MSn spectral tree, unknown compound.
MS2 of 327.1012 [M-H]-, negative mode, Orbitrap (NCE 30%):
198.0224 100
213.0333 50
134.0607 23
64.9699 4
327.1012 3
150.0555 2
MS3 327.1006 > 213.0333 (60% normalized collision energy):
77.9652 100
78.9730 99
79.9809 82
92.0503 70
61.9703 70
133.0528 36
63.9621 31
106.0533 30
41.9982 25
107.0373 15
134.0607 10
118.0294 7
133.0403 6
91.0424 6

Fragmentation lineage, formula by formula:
C14H19N2O5S- -(C6H10O2)-> C8H9N2O3S-
- Top-ranked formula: C14H20N2O5S
- Annotated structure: CC(=O)Nc1ccc(S(=O)(=O)NC(CC(C)C)C(=O)O)cc1
